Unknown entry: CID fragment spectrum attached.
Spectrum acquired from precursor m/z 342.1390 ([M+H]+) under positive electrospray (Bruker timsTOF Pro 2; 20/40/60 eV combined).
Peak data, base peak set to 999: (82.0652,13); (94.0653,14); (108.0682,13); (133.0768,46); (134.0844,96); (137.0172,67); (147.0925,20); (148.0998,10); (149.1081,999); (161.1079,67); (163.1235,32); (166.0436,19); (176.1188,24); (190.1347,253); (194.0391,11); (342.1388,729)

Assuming [M+H]+, subtracting the adduct gives 342.1390 - 1.0073 = 341.1317 Da for the neutral.
Formula: C17H19N5OS, +2.0 ppm, RDBE 11 (one of 54 candidates at 10 ppm).
The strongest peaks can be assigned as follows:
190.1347 C11H16N3+, loss of C6H4N2OS
163.1235 C10H15N2+, loss of C7H5N3OS
161.1079 C10H13N2+, loss of C7H7N3OS
149.1081 C9H13N2+, loss of C8H7N3OS
137.0172 C6H5N2S+, loss of C11H15N3O
134.0844 C8H10N2+, loss of C9H10N3OS
133.0768 C8H9N2+, loss of C9H11N3OS
Pieces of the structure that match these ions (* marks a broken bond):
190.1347 *CN1CCc2c(nc(C3CC3)n2C)C1
163.1235 *CCc1c(C*)nc(C2CC2)n1C
161.1079 *CCc1c(C*)nc(C2CC2)n1C
Pretty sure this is Cn1c(C2CC2)nc2c1CCN(Cc1nc(-c3cccs3)no1)C2 - formula checks out as C17H19N5OS.
